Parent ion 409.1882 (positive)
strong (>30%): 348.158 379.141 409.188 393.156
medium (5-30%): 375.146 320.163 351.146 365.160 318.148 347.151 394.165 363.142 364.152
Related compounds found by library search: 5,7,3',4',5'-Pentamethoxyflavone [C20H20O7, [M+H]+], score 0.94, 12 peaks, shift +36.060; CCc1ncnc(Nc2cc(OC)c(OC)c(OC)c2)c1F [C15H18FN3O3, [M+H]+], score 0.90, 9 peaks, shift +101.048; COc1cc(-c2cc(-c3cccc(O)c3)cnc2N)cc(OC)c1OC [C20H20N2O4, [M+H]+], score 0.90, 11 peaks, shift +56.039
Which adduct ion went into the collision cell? [M+H]+
What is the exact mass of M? 408.1798
Give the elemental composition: C22H24N4O4
Which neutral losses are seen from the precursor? CH3 (a methyl radical) to 394.165
Index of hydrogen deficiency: 13
What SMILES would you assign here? c1cnccc1-c1cc(-c2cc(OC)c(OC)c(OC)c2)nc(N2CCOCC2)n1
MS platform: Orbitrap ID-X
CE: NCE 45
